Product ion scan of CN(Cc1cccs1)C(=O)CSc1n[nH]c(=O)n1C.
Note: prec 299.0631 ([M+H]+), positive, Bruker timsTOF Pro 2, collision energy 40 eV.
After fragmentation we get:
intense [above 30% of base peak]: [97.012 [C5H5S+]]
moderate [5-30%]: [172.018 [C5H6N3O2S+] 144.023 [C4H6N3OS+]]
faint [below 5%]: [158.039 104.017 [C3H6NOS+]]
Ion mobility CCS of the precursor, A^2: 165.2
